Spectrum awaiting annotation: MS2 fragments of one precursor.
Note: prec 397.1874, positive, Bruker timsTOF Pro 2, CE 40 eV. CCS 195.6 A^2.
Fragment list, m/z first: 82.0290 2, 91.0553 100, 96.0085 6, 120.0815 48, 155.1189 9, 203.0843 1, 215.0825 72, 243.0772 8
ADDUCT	[M+H]+
NEUTRAL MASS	396.1798
FRAGMENTS	243.0772 C13H11N2O3+; 215.0825 C12H11N2O2+; 155.1189 C8H15N2O+; 120.0815 C8H10N+; 91.0553 C7H7+
DIAGNOSTIC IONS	91.0553 = benzyl/tropylium
FORMULA	C21H24N4O4
GROUPS	amide; lactam; benzene ring; piperidine; pyrimidine
SMILES	C12CCCN(C(=O)Cn3c(=O)ccn(Cc4ccccc4)c3=O)C1CN(C)C2=O
